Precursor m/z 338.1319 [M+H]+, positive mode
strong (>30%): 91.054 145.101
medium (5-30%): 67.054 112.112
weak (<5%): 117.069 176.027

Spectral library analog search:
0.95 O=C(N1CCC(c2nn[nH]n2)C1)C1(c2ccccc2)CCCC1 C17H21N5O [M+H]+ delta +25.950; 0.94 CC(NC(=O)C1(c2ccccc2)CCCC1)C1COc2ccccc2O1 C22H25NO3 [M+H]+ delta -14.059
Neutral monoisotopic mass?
337.1249
Based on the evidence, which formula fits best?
C19H19N3OS
Sum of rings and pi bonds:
12
Deduced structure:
Cc1ccc2nsnc2c1NC(=O)C1(c2ccccc2)CCCC1
Molecule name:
N-(5-methyl-2,1,3-benzothiadiazol-4-yl)-1-phenylcyclopentanecarboxamide
Instrument:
Orbitrap ID-X
Energy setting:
NCE 60
